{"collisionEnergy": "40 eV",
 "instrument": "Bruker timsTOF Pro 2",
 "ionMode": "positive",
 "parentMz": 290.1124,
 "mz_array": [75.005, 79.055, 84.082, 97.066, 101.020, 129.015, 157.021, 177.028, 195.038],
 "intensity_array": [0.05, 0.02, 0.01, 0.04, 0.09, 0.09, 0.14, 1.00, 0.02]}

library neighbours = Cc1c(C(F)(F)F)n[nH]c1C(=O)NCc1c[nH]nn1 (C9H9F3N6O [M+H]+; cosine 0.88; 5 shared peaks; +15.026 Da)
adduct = [M+H]+
candidate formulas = C14H15N3O4 (-3.9 ppm), C12H14F3N3O2 (+4.5 ppm), C12H20NO5P (-9.6 ppm); 32 CHNOPSFCl formulas within 10 ppm
formula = C14H15N3O4
groups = carboxylic acid, amide, benzene ring
smiles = Cc1nc(C(C)(C)NC(=O)c2ccc(C(=O)O)cc2)no1
name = 4-{[2-(5-methyl-1,2,4-oxadiazol-3-yl)propan-2-yl]carbamoyl}benzoic acid
